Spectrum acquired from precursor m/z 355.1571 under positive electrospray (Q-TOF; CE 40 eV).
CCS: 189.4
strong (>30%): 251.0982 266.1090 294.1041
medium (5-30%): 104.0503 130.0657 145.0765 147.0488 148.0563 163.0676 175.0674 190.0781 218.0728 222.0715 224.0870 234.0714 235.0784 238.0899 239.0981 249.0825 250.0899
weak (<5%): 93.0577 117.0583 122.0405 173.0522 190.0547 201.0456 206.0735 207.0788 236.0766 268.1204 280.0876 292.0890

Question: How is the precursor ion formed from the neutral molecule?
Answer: [M+H]+
Question: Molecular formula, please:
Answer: C19H19FN4O2
Question: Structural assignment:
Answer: CCONC(=O)NCc1cn(-c2ccccc2)nc1-c1ccc(F)cc1
